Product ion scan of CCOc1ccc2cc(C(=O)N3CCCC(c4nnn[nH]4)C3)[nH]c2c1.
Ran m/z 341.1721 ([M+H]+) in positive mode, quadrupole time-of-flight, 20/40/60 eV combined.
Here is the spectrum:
m/z 105.0345=23, 126.1031=2, 132.0456=20 (C8H6NO+), 154.1098=13 (C6H12N5+), 160.0404=25 (C9H6NO2+), 160.0769=8 (C10H10NO+), 162.0921=3 (C10H12NO+), 180.0890=9 (C7H10N5O+), 188.0719=100 (C11H10NO2+), 341.1729=6 (C17H21N6O2+).
